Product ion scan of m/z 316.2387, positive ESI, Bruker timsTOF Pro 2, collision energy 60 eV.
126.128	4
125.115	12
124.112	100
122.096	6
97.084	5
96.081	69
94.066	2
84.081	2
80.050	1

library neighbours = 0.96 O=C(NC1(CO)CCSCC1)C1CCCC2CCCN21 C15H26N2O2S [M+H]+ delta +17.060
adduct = [M+H]+
candidate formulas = C19H29N3O (+1.1 ppm), C9H27F2N9O (+2.4 ppm), C17H34NO2P (-4.1 ppm), C14H29F4N3 (+5.3 ppm), C12H26FN9 (+6.0 ppm); 8 CHNOPSFCl formulas within 10 ppm
formula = C19H29N3O
fragments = 126.128 C8H16N+; 124.112 C8H14N+; 122.096 C8H12N+; 96.081 C6H10N+
smiles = CN(C)CCc1ccc(NC(=O)C2CCCC3CCCN32)cc1
name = N-{4-[2-(dimethylamino)ethyl]phenyl}-octahydroindolizine-5-carboxamide
